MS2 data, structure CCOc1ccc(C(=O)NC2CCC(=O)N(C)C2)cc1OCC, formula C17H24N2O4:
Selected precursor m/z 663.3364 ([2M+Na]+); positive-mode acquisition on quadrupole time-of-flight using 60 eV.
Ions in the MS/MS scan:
# m/e RA Ion
165.0568 4
193.0877 12 C11H13O3+
225.0657 3 C13H9N2O2+
343.1631 100 C17H24N2NaO4+
CCS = 253.0
